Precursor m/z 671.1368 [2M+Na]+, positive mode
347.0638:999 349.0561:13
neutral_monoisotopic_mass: 324.0744
What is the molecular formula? C15H14F2N2O2S
MS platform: Bruker timsTOF Pro 2
Collision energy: stepped 20/40/60 eV
CCS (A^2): 230.2
